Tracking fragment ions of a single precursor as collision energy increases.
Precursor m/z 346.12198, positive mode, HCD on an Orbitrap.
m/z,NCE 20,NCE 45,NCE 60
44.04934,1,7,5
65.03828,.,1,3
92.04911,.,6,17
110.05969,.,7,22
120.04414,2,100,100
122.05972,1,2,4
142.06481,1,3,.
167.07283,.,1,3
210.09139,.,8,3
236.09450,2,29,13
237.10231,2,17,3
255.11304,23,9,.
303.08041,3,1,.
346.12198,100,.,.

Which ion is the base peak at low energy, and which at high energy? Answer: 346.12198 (C17H20N3O3S+) and 120.04414 (C7H6NO+), respectively.
adduct: [M+H]+
formula: C17H19N3O3S
smiles: Cc1ccc(C(=O)N2CCc3ccc(S(=O)(=O)N(C)C)cc32)cn1
